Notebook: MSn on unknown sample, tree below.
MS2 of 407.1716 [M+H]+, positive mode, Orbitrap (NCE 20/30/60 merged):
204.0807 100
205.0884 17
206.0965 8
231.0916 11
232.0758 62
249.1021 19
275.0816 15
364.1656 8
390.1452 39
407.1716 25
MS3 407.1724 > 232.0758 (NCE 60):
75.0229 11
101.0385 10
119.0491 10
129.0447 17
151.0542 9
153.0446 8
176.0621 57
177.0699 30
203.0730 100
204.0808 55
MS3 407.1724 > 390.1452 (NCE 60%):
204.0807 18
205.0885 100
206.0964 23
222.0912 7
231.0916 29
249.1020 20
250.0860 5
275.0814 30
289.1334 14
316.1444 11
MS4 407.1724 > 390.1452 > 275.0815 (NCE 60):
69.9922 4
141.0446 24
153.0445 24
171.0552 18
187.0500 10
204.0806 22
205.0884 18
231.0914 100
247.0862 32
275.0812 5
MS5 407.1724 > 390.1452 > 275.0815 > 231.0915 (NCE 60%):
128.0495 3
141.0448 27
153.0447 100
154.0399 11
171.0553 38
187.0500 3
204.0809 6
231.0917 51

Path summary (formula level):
C22H23N4O4+ -(C6H13N3O3)-> C16H10NO+
C22H23N4O4+ -(H3N)-> C22H20N3O4+ -(C5H9NO2)-> C17H11N2O2+ -(CO2)-> C16H11N2+
{"formula": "C22H22N4O4", "smiles": "NC(=O)NCCCC(NC(=O)c1cc(-c2ccccc2)nc2ccccc12)C(=O)O", "name": "EiM08-12208"}
